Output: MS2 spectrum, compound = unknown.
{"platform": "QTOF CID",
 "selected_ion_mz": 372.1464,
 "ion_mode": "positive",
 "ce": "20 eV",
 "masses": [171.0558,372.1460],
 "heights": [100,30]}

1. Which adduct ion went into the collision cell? [M+H]+
2. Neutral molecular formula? C21H17N5O2
3. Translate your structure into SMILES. c1cc(C(=O)Nc2ccc(Oc3ncccn3)cc2C)nn1-c1ccccc1
